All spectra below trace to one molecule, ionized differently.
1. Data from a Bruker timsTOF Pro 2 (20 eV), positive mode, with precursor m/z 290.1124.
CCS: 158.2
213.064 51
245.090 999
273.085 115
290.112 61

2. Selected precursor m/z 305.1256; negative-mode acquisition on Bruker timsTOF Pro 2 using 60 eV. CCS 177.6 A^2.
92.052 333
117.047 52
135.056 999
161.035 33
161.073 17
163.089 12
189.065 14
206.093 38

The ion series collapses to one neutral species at 306.1317 from 290.1124 as [M+H-NH3]+, 306.1329 from 305.1256 as [M-H]-.
1. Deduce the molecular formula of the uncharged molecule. C14H18N4O4
2. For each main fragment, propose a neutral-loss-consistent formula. from the [M-H]- precursor, 206.093 C10H12N3O2-; 161.035 C8H5N2O2-; 135.056 C7H7N2O-; 117.047 C7H5N2-; 92.052 C6H6N-
3. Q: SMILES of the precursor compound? O=C(N)NC(=O)c1cccc(NC(=O)C(C)NC(=O)CC)c1
